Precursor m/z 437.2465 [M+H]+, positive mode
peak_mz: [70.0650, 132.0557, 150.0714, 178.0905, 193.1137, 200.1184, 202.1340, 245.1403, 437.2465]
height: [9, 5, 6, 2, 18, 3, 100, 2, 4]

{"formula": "C24H29FN6O", "smiles": "CC1CCN(c2ccc(-c3noc(CN4CCN(c5ccccc5F)CC4)n3)cn2)CC1", "instrument": "Orbitrap ID-X", "collision_energy": "NCE 45%"}
